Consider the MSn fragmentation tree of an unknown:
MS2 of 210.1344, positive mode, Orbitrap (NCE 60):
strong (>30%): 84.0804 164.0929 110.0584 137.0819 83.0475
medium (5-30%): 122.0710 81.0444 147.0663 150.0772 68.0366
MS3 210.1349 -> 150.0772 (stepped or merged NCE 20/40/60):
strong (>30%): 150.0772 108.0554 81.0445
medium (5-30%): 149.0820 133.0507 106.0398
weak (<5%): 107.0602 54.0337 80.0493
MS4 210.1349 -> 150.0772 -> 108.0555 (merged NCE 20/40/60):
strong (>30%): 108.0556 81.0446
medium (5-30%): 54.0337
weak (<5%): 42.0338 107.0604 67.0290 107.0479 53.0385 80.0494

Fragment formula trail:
C9H16N5O+ -(C3H8O)-> C6H8N5+ -(CH2N2)-> C5H6N3+
ADDUCT	[M+H]+
FORMULA	C9H15N5O
NAME	minoxidil
SMILES	N=c1nc(N2CCCCC2)cc(N)n1O
